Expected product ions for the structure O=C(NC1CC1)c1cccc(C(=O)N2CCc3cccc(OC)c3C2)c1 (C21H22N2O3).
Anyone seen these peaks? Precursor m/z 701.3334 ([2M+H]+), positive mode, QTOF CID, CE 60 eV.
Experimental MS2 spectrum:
133.029 [86] (C8H5O2+); 188.071 [100] (C11H10NO2+); 294.113 [68] (C18H16NO3+); 351.171 [26] (C21H23N2O3+)
CCS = 254.4
